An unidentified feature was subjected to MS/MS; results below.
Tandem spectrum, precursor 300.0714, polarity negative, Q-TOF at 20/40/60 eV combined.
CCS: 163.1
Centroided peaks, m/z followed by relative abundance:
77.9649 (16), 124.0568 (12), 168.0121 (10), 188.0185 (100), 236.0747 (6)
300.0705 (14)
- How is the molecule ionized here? [M-H]-
- Looking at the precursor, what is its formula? C13H15FNO4S-
- Seeing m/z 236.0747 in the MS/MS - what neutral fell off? CHFO2
- From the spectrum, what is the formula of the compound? C13H16FNO4S
- What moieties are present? carboxylic acid, sulfonamide, benzene ring, aryl fluoride
- Enter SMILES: Cc1ccc(F)c(S(=O)(=O)NC2(CC(=O)O)CCC2)c1
